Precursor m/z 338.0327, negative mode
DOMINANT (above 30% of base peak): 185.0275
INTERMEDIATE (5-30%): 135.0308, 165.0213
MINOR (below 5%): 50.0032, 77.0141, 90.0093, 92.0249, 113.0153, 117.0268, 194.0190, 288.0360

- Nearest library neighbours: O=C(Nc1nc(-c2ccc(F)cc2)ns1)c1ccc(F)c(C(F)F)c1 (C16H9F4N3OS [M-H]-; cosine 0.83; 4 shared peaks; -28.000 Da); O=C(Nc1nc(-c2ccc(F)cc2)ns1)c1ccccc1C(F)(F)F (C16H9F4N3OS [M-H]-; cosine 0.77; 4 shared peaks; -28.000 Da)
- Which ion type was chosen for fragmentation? [M-H]-
- Neutral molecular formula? C13H8F3N5OS
- For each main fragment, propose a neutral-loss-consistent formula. 288.0360 C12H7FN5OS-
- Structure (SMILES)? O=C(Nc1nc(-c2ccc(F)cc2)ns1)c1ccn(C(F)F)n1
- Instrument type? Orbitrap ID-X
- CE: NCE 45
